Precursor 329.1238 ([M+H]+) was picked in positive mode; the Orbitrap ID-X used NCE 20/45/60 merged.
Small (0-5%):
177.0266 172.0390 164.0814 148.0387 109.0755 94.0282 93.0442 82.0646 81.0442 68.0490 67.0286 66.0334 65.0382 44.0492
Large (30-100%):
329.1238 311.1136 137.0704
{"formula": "C16H16N4O4", "fragments": "311.1136 C16H15N4O3+", "rdbe": "11", "smiles": "c1c(C(=O)Nc2ccc3c(c2)OCO3)ncnc1N1CCOCC1"}
